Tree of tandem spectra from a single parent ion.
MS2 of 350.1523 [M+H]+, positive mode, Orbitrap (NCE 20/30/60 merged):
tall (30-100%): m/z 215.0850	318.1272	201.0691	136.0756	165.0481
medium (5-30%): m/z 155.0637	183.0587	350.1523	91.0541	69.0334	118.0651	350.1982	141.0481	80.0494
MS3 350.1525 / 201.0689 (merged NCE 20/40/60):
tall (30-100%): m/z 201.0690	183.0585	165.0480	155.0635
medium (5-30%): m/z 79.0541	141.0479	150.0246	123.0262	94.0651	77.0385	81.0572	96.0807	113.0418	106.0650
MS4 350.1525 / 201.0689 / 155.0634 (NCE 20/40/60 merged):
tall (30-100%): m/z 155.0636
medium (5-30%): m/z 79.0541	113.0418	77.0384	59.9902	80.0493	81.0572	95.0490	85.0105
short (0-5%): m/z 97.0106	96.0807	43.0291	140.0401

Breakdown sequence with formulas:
C17H24N3O3S+, minus C9H11NO gives C8H13N2O2S+, minus CH2O2 gives C7H11N2S+
Formula	C17H23N3O3S
Smiles	COC(=O)c1nc(NC(=O)CCCn2cccc2)sc1CC(C)C
